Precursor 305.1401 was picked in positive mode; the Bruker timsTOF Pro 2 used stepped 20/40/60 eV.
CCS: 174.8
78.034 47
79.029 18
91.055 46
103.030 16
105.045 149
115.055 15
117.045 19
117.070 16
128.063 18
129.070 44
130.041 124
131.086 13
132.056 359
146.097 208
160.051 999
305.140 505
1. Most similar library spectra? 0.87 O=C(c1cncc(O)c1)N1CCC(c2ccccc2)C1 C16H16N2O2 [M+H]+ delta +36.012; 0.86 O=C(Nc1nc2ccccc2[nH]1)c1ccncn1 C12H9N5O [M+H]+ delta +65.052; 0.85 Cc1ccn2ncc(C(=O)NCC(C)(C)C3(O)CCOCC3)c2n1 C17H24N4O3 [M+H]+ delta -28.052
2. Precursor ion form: [M+H]+
3. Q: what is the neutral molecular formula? C18H16N4O
4. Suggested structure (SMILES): O=C(c1cnc2nccnc2c1)N1CCC(c2ccccc2)C1
